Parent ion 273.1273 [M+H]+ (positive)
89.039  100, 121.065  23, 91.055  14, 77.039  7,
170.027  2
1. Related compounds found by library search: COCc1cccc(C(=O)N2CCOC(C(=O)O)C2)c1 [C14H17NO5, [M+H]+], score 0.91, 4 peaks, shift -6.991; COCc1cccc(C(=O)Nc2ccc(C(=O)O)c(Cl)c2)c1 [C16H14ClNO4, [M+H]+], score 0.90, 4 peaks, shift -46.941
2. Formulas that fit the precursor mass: C12H20N2O3S (+2.1 ppm), C10H22F2N2S2 (+2.9 ppm), C17H17FO2 (-4.5 ppm), C8H20N2O8 (-7.1 ppm), C13H21O4P (+8.4 ppm); 25 CHNOPSFCl formulas within 10 ppm
3. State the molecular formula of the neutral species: C12H20N2O3S
4. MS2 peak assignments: 121.065 C8H9O+; 91.055 C7H7+; 89.039 C7H5+; 77.039 C6H5+
5. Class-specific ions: 91.055 = benzyl/tropylium, 77.039 = phenyl
6. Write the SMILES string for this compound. c1(S(=O)(=O)NCC(C)(C)N)cccc(COC)c1
7. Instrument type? Bruker timsTOF Pro 2
8. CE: 40 eV
9. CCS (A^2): 167.4
